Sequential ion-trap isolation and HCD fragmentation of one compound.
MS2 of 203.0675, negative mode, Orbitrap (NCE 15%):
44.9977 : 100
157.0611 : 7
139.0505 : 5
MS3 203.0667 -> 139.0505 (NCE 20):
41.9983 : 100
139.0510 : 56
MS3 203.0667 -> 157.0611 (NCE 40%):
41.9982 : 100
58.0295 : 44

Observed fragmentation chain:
C7H11N2O5- -(CH4O3)-> C6H7N2O2-
C7H11N2O5- -(CH2O2)-> C6H9N2O3-
adduct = [M+HCOO]-
formula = C6H10N2O3
name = oxiracetam
smiles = NC(=O)CN1CC(O)CC1=O
